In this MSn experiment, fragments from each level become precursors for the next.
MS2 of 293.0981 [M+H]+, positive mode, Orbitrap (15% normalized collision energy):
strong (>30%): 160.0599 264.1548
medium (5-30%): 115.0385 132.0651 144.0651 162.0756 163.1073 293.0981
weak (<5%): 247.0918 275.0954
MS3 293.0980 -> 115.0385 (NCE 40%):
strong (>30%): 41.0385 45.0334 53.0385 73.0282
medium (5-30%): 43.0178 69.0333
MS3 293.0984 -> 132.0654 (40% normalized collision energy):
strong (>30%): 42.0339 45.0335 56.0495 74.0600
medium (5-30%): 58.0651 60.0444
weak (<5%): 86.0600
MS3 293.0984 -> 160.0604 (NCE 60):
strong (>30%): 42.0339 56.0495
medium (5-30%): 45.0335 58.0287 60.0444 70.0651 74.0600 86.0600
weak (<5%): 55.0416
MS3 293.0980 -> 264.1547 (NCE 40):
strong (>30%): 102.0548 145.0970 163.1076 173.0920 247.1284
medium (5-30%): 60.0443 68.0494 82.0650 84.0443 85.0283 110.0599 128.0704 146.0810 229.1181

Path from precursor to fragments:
C10H17N2O8+ -(C5H10N2O5)-> C5H7O3+
C10H17N2O8+ -(C5H7NO5)-> C5H10NO3+
C10H17N2O8+ -(C4H7NO4)-> C6H10NO4+
formula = C10H16N2O8
np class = Amino acids and Peptides > Small peptides > Aminoacids
smiles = OC(=O)CN(CCN(CC(=O)O)CC(=O)O)CC(=O)O
name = EDTA
